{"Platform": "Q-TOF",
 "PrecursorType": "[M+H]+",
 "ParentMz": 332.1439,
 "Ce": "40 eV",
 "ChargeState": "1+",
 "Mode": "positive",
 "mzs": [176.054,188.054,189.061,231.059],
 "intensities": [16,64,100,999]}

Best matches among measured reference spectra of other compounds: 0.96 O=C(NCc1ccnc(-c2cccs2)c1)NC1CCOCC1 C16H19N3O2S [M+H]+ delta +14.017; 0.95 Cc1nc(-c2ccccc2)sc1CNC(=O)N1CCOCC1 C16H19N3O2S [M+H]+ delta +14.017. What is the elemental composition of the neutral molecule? C17H21N3O2S. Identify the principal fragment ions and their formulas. 231.059 C12H11N2OS+, 189.061 C11H11NS+, 188.054 C11H10NS+. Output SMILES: Cc1nc(-c2ccccc2)sc1CNC(=O)N1CCOC(C)C1.
